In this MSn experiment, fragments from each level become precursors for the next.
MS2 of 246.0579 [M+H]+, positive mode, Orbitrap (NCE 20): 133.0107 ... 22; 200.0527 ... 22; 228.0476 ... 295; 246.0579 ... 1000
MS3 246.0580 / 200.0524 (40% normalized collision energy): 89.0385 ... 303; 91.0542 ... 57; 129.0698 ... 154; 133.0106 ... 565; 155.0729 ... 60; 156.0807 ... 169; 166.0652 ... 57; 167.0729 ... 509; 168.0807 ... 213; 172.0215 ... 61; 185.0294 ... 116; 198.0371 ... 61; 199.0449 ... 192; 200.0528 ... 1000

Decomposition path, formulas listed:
C13H12NO2S+, minus CH2O2 gives C12H10NS+
Give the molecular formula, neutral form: C13H11NO2S. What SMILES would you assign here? O=C(O)c1sc(C2CC2)nc1-c1ccccc1.
